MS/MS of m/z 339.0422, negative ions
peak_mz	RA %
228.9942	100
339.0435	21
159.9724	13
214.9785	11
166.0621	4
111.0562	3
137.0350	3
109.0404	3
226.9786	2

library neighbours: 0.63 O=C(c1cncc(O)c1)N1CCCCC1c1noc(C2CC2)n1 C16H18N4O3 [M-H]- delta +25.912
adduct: [M-H]-
candidate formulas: C14H14Cl2N4O2 (+0.3 ppm), C17H15ClF2OS (-1.6 ppm), C18H13FN2S2 (-2.8 ppm), C11H13N6O3PS (-3.7 ppm), C10H6F2N8O4 (+4.3 ppm); 67 CHNOPSFCl formulas within 5 ppm
formula: C14H14Cl2N4O2
groups: amide, tertiary amine, benzene ring, aryl chloride
smiles: Cc1noc(C2CN(CC(=O)Nc3ccc(Cl)c(Cl)c3)C2)n1
instrument: Orbitrap ID-X
collision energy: NCE 20%
